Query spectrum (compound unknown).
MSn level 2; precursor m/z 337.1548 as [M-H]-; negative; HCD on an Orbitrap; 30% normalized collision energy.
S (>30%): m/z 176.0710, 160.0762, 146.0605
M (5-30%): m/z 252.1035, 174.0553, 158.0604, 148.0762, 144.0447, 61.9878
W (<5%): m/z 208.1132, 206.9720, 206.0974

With [M-H]- as the ion type, we get M = 337.1548 + 1.0073 = 338.1621.
We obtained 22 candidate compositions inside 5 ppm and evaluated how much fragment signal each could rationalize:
C14H23N6O2P +0.2 ppm, 90%
C15H23ClN6O -0.3 ppm, 84%
C13H19FN8O2 +1.7 ppm, 90%
C20H22N2O3 -2.9 ppm, 92%
Parsimony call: C20H22N2O3 (-2.9 ppm, RDBE 11) beats C14H23N6O2P, which covers the fragments equally but needs more heteroatom kinds.
Explaining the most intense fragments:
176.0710 C10H10NO2-, loss of C10H11NO
174.0553 C10H8NO2-, loss of C10H13NO
160.0762 C10H10NO-, loss of C10H11NO2
158.0604 C10H8NO-, loss of C10H13NO2
148.0762 C9H10NO-, loss of C11H11NO2
146.0605 C9H8NO-, loss of C11H13NO2
144.0447 C9H6NO-, loss of C11H15NO2
Q: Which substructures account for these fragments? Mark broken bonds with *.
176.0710 *NC(=O)c1cccc2c1CCOC2
174.0553 *NC(=O)c1cccc2c1CCOC2
160.0762 *CCc1cccc(C(=O)NC)c1
148.0762 *Cc1cccc(C(=O)NC)c1
Hence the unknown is CNC(=O)c1cccc(CCNC(=O)c2cccc3c2CCOC3)c1, corresponding to C20H22N2O3.
